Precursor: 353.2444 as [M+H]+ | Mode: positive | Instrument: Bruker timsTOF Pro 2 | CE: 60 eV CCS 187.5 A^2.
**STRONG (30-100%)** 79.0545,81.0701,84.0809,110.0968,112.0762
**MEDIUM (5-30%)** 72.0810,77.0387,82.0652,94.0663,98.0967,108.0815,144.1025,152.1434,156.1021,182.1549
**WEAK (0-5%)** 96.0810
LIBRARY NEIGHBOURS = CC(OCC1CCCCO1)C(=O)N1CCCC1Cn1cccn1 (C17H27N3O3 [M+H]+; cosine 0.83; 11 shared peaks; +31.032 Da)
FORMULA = C19H32N2O4
FRAGMENTS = 182.1549 C11H20NO+, 144.1025 C7H14NO2+, 112.0762 C6H10NO+, 110.0968 C7H12N+, 98.0967 C6H12N+, 84.0809 C5H10N+, 81.0701 C6H9+, 79.0545 C6H7+
DIAGNOSTIC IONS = 84.0809 = tetrahydropyridinium (piperidine type)
SMILES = C12(CCCC1)CN(CC(=O)N1CCC(C(=O)OC)CC1)CC(C)(C)O2
NAME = methyl 1-(2-{7,7-dimethyl-6-oxa-9-azaspiro[4.5]decan-9-yl}acetyl)piperidine-4-carboxylate
